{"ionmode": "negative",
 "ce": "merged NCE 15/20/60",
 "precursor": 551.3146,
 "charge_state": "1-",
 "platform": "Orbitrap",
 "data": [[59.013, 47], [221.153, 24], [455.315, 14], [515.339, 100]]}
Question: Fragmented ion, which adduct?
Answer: [M+Cl]-
Question: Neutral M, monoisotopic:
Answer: 516.3451
Question: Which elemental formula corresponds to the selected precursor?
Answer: C31H48ClO6-
Question: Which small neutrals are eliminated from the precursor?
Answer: ClH (hydrogen chloride) to 515.339
Question: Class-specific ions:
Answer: 59.013 = acetate or sugar cross-ring ion
Question: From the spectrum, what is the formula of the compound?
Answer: C31H48O6
Question: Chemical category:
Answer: Lipids and lipid-like molecules > Steroids and steroid derivatives > Steroid esters
Question: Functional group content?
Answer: carboxylic acid; ester; alcohol; steroid-type tetracycle; prenyl
Question: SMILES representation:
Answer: CC(=O)OC1CC2(C)C(CC(O)C3C4(C)CCC(O)C(C)C4CCC32C)C1=C(CCC=C(C)C)C(=O)O
Question: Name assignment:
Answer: fusidic acid
Question: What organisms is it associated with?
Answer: Escherichia coli
